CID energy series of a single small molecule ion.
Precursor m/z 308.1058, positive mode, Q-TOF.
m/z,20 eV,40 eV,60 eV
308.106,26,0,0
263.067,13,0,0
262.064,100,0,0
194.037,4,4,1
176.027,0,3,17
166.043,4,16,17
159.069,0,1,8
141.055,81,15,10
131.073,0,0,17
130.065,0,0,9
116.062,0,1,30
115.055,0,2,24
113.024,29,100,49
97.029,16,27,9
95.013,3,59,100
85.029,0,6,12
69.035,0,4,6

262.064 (C14H13ClNO2+) rules the low-energy spectrum, and 95.013 (C5H3O2+) rules the high-energy one.
Which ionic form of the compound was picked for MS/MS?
[M+H]+
What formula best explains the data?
C16H18ClNO3
Which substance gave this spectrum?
ethyl 1-(5-chloro-1,2,3,4-tetrahydroisoquinoline-2-carbonyl)cyclopropane-1-carboxylate
Q: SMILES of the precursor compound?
CCOC(=O)C1(C(=O)N2CCc3c(Cl)cccc3C2)CC1
